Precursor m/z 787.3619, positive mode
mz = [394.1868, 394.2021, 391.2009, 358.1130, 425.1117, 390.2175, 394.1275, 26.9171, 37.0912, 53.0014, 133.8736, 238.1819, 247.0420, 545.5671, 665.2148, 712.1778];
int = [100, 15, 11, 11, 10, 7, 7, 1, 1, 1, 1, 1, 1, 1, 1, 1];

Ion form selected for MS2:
[2M+H]+
MolecularFormula:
C19H22F3N5O
Proposed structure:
O=C(c1nnn(C2CC2)c1C(F)(F)F)N1CCN(CCc2ccccc2)CC1
MS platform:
Bruker timsTOF Pro 2
Which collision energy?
20 eV
CCS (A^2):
275.0
